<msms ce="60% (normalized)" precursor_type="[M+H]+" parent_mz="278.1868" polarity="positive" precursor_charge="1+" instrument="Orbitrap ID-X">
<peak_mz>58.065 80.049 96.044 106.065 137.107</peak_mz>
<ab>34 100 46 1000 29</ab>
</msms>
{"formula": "C15H23N3O2", "smiles": "CC(c1ccccn1)N(C)C(=O)NCC1CCOCC1"}
